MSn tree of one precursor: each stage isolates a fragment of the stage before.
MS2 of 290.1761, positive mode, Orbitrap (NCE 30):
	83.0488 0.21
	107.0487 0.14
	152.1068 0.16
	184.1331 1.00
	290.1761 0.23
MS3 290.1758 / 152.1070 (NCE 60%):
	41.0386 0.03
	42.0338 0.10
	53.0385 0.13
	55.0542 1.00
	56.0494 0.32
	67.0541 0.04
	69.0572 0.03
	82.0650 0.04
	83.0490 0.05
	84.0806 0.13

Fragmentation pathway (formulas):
C17H24NO3+, minus C8H10O2 gives C9H14NO+
ADDUCT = [M+H]+
FORMULA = C17H23NO3
SMILES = COC(=O)C1(CN2Cc3ccccc3OC(C)(C)C2)CC1
